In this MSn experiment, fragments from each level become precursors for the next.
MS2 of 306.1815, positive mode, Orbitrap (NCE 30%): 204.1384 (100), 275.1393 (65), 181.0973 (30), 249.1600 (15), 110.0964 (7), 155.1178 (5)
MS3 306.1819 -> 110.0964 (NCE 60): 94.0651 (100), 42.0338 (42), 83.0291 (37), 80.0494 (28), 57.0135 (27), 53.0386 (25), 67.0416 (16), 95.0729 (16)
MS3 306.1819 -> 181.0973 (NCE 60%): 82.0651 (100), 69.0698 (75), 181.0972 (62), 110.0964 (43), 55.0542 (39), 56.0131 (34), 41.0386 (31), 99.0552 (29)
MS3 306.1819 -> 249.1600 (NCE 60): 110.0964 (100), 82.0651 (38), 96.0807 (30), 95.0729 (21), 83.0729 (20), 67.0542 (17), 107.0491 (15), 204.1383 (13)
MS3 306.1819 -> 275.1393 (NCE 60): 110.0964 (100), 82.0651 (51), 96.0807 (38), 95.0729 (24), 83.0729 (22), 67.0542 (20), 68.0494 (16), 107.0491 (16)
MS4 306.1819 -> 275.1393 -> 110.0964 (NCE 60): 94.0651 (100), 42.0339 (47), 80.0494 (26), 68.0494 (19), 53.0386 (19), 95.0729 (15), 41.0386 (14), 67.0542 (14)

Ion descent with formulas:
C16H24N3O3+ -(C9H12N2O3)-> C7H12N+
C16H24N3O3+ -(C7H11NO)-> C9H13N2O2+
C16H24N3O3+ -(C2H3NO)-> C14H21N2O2+
C16H24N3O3+ -(CH5N)-> C15H19N2O3+ -(C8H7NO3)-> C7H12N+
adduct	[M+H]+
formula	C16H23N3O3
smiles	O=C(NC)NC(=O)CN1CCC(COc2ccccc2)CC1
